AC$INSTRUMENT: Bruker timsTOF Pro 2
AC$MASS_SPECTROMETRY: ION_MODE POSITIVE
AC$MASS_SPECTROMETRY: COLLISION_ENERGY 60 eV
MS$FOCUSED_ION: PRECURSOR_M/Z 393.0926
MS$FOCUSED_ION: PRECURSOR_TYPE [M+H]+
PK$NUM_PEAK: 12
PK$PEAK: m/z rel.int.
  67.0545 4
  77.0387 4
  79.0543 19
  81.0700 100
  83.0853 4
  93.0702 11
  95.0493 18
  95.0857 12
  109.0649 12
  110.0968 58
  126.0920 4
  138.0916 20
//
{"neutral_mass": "392.0848", "precursor_ion": "C17H22BrN4O2+", "fragments": "138.0916 C8H12NO+; 110.0968 C7H12N+; 81.0700 C6H9+", "diagnostic_ions": "77.0387 = phenyl", "formula": "C17H21BrN4O2", "rdbe": "9", "groups": "amide; secondary amine; benzene ring; aryl bromide", "smiles": "CNC(=O)C1CCCCC1NCc1nnc(-c2ccccc2Br)o1"}
